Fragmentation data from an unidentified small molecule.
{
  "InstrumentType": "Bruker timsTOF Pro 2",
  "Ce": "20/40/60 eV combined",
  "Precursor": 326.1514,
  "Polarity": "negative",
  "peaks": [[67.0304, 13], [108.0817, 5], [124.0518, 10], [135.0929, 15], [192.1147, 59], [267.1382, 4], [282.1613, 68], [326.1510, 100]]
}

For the [M-H]- case the neutral comes to 326.1514 + 1.0073 = 327.1587 Da.
How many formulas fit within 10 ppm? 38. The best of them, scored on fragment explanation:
C18H21N3O3 +1.2 ppm, 100%
C15H22FN3O4 -2.3 ppm, 100%
C16H26NO4P -3.9 ppm, 100%
Fragment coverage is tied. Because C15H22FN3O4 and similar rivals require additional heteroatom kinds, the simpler C18H21N3O3 is chosen (+1.2 ppm; RDBE 10).
The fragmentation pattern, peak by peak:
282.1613 C17H20N3O-, loss of carbon dioxide (CO2)
192.1147 C10H14N3O-, loss of C8H6O2
135.0929 C8H11N2-, loss of C10H9NO3
124.0518 C5H6N3O-, loss of C13H14O2
108.0817 C7H10N-, loss of C11H10N2O3
67.0304 C3H3N2-, loss of C15H17NO3
Spectrum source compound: CN(Cc1ccc(C(=O)O)cc1)C(=O)c1ccnn1C1CCCC1, C18H21N3O3.
